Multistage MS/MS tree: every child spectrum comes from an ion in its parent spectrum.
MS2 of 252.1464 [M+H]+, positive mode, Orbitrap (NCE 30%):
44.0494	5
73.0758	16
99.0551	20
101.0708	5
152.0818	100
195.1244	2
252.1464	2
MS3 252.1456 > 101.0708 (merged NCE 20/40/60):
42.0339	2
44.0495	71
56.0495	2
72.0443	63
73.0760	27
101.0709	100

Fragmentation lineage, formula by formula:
C11H18N5O2+ -(C7H9N3O)-> C4H9N2O+
Give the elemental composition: C11H17N5O2. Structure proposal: CCc1nn(C)cc1NC(=O)N1CCNC(=O)C1.
